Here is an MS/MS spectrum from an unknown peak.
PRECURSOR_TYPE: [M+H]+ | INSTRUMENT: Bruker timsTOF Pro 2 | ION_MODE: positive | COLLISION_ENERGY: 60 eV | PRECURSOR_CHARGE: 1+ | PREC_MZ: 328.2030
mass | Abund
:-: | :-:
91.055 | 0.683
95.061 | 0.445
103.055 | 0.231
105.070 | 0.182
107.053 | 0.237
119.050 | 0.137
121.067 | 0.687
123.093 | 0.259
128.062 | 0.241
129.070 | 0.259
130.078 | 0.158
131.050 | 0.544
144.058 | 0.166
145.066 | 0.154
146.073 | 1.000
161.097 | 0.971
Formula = C19H25N3O2
Smiles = c1cc(OC)cc2c1CCC(NC1CCOC1c1nccn1C)C2
